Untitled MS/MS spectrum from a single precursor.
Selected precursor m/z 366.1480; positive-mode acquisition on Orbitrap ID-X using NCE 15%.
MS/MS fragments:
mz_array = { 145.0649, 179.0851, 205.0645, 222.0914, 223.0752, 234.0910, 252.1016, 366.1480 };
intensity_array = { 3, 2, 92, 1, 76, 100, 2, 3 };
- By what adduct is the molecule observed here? [M+H]+
- Precursor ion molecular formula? C17H24N3O4S+
- What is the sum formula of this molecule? C17H23N3O4S
- How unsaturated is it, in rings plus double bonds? 8
- Annotated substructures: sulfonamide; urea; benzene ring; piperidine; furan
- Structure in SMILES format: Cc1oc2ccccc2c1CNC(=O)N1CCC(CS(N)(=O)=O)CC1
